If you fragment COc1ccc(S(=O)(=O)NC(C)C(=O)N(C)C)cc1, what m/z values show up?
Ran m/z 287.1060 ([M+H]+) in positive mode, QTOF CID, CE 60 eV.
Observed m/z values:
big peaks (30-100%): 77.039 [C6H5+], 92.026 [C6H4O+]. mid-size peaks (5-30%): 95.050 [C6H7O+], 107.050 [C7H7O+], 123.045, 155.017 [C7H7O2S+]. small peaks (0-5%): 79.055 [C6H7+].
CCS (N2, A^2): 162.4
